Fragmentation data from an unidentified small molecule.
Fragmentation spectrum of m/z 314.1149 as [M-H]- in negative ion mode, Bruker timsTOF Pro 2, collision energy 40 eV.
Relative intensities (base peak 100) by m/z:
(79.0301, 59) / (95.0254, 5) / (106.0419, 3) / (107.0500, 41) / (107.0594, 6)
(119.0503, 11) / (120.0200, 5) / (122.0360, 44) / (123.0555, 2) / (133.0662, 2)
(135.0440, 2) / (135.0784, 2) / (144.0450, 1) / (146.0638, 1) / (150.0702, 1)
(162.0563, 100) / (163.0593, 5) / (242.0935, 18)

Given [M-H]-, one obtains M = 314.1149 + 1.0073 = 315.1222 Da.
Mass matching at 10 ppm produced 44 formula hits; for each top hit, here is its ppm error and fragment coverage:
C16H17N3O4 +0.9 ppm, 100%
C9H17N9O2S -1.3 ppm, 100%
C11H18ClN7O2 +3.6 ppm, 100%
C10H18N7O3P +4.1 ppm, 100%
C9H14FN9O3 +5.8 ppm, 100%
Coverage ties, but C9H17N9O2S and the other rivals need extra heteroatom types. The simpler C16H17N3O4 is right (+0.9 ppm; RDBE 10).
MS2 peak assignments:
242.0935 C13H12N3O2-, loss of C3H4O2
162.0563 C9H8NO2-, loss of C7H8N2O2
122.0360 C5H4N3O-, loss of C11H12O3
107.0500 C7H7O-, loss of C9H9N3O3
79.0301 C4H3N2-, loss of C12H13NO4
For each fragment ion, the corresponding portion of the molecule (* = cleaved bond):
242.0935 *Oc1cccc(CCNC(=O)c2cnc(*)cn2)c1
162.0563 *Oc1cccc(CCNC(*)=O)c1
122.0360 *NC(=O)c1cnc(*)cn1
79.0301 *c1cnc(*)cn1
Correct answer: CCOc1cccc(CCNC(=O)c2cnc(C(=O)O)cn2)c1 with formula C16H17N3O4
